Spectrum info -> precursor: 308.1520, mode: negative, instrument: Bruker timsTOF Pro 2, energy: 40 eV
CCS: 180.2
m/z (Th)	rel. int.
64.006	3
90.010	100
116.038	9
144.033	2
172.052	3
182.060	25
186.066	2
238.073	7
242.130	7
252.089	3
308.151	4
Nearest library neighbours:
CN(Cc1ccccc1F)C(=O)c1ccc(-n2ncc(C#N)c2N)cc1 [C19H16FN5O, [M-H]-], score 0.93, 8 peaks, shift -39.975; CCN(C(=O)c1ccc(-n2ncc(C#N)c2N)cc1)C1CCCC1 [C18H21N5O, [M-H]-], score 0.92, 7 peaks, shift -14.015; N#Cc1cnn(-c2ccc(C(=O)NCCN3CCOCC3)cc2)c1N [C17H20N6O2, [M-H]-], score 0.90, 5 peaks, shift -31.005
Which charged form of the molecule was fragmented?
[M-H]-
Provide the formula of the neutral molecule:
C17H19N5O
Peak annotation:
238.073 C12H8N5O-, 90.010 C4N3-
Report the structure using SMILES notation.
C=C(C)CN(CC)C(=O)c1ccc(-n2ncc(C#N)c2N)cc1
Best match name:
4-(5-amino-4-cyano-1H-pyrazol-1-yl)-N-ethyl-N-(2-methylprop-2-en-1-yl)benzamide
